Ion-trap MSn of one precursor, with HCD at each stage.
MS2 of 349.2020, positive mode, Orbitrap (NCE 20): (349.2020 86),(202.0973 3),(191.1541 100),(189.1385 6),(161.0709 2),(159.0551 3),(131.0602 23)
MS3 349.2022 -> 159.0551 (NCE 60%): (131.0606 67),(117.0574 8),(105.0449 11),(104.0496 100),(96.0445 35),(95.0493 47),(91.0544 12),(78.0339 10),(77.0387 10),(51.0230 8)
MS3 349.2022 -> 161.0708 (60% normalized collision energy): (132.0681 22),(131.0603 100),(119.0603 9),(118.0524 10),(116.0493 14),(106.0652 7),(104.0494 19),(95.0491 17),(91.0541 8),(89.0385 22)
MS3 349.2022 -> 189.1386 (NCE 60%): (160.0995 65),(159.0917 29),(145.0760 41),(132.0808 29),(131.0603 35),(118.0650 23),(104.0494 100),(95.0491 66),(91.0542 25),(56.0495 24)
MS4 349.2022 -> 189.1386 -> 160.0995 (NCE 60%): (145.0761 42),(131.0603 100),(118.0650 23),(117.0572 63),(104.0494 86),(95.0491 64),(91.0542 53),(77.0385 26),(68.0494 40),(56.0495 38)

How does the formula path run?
C21H25N4O+ -(C12H18N2)-> C9H7N2O+
C21H25N4O+ -(C12H16N2)-> C9H9N2O+
C21H25N4O+ -(C9H8N2O)-> C12H17N2+ -(C2H5)-> C10H12N2+
ADDUCT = [M+H]+
FORMULA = C21H24N4O
NAME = 1-(2-ethyl-4-phenylpiperazin-1-yl)-2-{1H-pyrrolo[2,3-b]pyridin-3-yl}ethan-1-one
SMILES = CCC1CN(c2ccccc2)CCN1C(=O)Cc1c[nH]c2ncccc12
